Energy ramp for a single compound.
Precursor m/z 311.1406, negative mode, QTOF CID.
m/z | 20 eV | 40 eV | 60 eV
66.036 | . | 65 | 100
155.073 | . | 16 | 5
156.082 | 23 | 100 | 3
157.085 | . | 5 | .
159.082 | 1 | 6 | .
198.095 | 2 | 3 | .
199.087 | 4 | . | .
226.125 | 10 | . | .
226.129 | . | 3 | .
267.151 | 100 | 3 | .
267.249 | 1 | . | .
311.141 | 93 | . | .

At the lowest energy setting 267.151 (C17H19N2O-) is the base peak; at the highest, 66.036 (C4H4N-) is.
Adduct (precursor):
[M-H]-
Peak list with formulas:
267.151 C17H19N2O-, 156.082 C11H10N-, 66.036 C4H4N-
Formula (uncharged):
C18H20N2O3
Identify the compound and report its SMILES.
CC(NC(=O)c1ccc(Cn2cccc2)cc1)(C(=O)O)C1CC1
Which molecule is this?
2-cyclopropyl-2-({4-[(1H-pyrrol-1-yl)methyl]phenyl}formamido)propanoic acid
